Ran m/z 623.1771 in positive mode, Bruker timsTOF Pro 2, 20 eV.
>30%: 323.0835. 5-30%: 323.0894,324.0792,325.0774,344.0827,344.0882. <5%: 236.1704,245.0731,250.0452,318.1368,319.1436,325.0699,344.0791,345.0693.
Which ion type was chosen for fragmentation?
[2M+Na]+
Anyone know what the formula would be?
C13H17FN2O3S
Main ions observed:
323.0835 C13H17FN2NaO3S+
What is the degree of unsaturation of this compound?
6
Substructures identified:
amide; sulfonamide; benzene ring; aryl fluoride
Molecular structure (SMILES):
CN(C)S(=O)(=O)CC(=O)NC1CC1c1cccc(F)c1
